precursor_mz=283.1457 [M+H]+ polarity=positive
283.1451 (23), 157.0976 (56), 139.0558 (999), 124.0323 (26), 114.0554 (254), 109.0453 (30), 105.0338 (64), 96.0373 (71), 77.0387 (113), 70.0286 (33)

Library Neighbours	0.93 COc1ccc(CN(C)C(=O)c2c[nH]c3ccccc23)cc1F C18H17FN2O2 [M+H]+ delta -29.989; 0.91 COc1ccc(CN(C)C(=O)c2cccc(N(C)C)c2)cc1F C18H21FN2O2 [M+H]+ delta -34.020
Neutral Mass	282.1380
Formula	C14H19FN2O3
Fragments	139.0558 C8H8FO+; 114.0554 C5H8NO2+; 77.0387 C6H5+
Smiles	COc1ccc(CN(C)C(=O)N2CCOCC2)cc1F
Instrument	Bruker timsTOF Pro 2
Collision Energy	stepped 20/40/60 eV
Ccs	164.7
